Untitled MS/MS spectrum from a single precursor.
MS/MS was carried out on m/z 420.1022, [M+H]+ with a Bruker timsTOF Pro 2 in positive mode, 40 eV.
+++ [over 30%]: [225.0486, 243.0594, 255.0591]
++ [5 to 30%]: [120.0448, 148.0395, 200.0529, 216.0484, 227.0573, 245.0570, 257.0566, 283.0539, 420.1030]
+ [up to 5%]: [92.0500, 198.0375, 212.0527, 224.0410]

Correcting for [M+H]+, the parent compound comes out at 420.1022 - 1.0073 = 419.0949 Da.
Taking C22H17N3O4S from the 225 candidates at 10 ppm (+2.3 ppm error, RDBE 16).
Assign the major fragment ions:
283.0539 C15H11N2O2S+, loss of C7H7NO2
255.0591 C14H11N2OS+, loss of C8H7NO3
243.0594 C13H11N2OS+, loss of C9H7NO3
225.0486 C13H9N2S+, loss of C9H9NO4
148.0395 C8H6NO2+, loss of C14H12N2O2S
120.0448 C7H6NO+, loss of C15H12N2O3S
92.0500 C6H6N+, loss of C16H12N2O4S
Fragment-to-structure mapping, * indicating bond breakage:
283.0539 *C(=O)Cn1cnc2sc(C)c(-c3ccccc3)c2c1=O
255.0591 *Cn1cnc2sc(C)c(-c3ccccc3)c2c1=O
243.0594 *n1cnc2sc(C)c(-c3ccccc3)c2c1=O
Hit: N-(1,3-dioxaindan-5-yl)-2-{6-methyl-4-oxo-5-phenyl-3H,4H-thieno[2,3-d]pyrimidin-3-yl}acetamide, C22H17N3O4S, s1c(C)c(-c2ccccc2)c2c(=O)n(CC(=O)Nc3ccc4c(c3)OCO4)cnc12
